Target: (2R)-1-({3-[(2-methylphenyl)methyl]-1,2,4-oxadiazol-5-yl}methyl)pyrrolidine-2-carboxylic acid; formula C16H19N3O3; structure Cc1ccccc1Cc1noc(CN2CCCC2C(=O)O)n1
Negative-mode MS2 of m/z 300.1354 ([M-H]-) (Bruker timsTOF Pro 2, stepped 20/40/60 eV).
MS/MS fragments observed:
{"mz": [256.145, 185.073, 150.066, 141.070, 141.066, 130.065, 125.072, 123.054, 113.070, 107.063, 82.017, 78.037],
 "y": [492, 85, 359, 66, 258, 551, 999, 48, 108, 59, 574, 56],
 "assignment": ["C15H18N3O-", "C11H9N2O-", "C7H8N3O-", "", "", "", "", "", "", "", "C3H2N2O-", ""]}
Collision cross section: 183.2
